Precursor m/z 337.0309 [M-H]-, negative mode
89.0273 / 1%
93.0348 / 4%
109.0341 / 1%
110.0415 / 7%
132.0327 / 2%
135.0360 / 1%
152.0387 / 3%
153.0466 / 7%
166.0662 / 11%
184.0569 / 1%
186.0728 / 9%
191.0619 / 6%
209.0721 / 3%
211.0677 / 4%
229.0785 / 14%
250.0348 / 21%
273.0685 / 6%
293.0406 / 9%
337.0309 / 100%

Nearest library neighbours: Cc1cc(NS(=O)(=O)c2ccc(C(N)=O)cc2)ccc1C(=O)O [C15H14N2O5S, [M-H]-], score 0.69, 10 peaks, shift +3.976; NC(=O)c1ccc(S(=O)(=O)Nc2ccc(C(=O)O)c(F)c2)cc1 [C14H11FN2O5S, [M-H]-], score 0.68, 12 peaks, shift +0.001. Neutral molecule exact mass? 338.0373. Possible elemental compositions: C7H17ClFN4O4PS (+0.3 ppm), C10H18F3O3PS2 (-1.6 ppm), C14H11FN2O5S (+2.7 ppm), C6H14Cl2F2N8S (-7.5 ppm), C14H14ClF3O2S (+7.9 ppm); 123 CHNOPSFCl formulas within 10 ppm. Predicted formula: C14H11FN2O5S. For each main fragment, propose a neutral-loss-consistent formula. 293.0406 C13H10FN2O3S-, 250.0348 C12H9FNO2S-, 110.0415 C6H5FN-. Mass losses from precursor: CO2 (carbon dioxide) to 293.0406. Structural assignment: NC(=O)c1ccc(NS(=O)(=O)c2ccc(C(=O)O)cc2)c(F)c1. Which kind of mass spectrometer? Bruker timsTOF Pro 2. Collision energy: 20/40/60 eV combined. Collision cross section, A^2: 174.1.
